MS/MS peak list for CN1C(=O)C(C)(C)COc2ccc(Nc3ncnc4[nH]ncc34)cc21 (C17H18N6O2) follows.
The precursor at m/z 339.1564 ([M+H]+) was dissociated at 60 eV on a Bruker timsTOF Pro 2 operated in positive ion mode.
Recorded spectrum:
[120.0442 ... 0.29 [C7H6NO+]; 149.0356 ... 0.13; 184.0617 ... 0.12; 185.0703 ... 0.40 [C11H9N2O+]; 198.0738 ... 0.28; 211.0737 ... 0.68 [C10H7N6+]; 212.0806 ... 0.42; 225.0813 ... 0.17; 226.0745 ... 0.44; 239.0680 ... 0.16 [C11H7N6O+]; 240.0833 ... 0.18; 253.0841 ... 1.00 [C12H9N6O+]; 268.0710 ... 0.42 [C12H8N6O2+]]
Collision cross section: 183.2
